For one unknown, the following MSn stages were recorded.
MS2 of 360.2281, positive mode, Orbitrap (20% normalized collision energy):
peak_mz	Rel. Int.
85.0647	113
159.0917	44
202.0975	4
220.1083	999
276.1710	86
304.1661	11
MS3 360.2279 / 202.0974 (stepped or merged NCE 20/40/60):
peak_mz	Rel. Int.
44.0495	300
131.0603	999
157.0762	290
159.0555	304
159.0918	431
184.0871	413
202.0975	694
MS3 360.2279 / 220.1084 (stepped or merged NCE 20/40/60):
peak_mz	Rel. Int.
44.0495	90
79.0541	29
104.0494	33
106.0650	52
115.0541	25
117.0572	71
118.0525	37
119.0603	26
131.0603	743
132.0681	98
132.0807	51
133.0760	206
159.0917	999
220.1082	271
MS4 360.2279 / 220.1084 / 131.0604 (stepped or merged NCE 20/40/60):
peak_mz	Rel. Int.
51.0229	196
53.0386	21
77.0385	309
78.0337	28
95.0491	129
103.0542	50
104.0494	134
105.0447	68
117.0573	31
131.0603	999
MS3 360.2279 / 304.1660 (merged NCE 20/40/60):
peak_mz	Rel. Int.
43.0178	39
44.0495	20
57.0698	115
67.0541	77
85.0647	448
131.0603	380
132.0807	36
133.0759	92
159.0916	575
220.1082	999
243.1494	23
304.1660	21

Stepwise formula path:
C20H30N3O3+, minus C9H18O2 gives C11H12N3O+
C20H30N3O3+, minus C9H16O gives C11H14N3O2+, minus C3H7NO2 gives C8H7N2+
C20H30N3O3+, minus C4H8 gives C16H22N3O3+
adduct: [M+H]+
formula: C20H29N3O3
smiles: O1CCCCC1n1ncc2c(CC(C)NC(=O)OC(C)(C)C)cccc21
